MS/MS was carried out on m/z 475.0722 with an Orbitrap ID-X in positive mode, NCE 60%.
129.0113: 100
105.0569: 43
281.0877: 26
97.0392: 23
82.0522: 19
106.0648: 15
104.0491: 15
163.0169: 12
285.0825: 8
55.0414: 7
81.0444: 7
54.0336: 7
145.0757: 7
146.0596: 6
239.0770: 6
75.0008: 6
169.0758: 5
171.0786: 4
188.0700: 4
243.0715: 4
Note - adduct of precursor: [M+H]+. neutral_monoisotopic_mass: 474.0643. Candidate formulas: C18H17F3N4O4S2 (+1.2 ppm), C14H21Cl2FN6O5S (-1.3 ppm), C16H14F4N8OS2 (-4.0 ppm); 245 CHNOPSFCl formulas within 5 ppm. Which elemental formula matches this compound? C18H17F3N4O4S2. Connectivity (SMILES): Cc1ccc(NS(=O)(=O)c2ccn(C)n2)cc1S(=O)(=O)Nc1cccc(C(F)(F)F)c1.
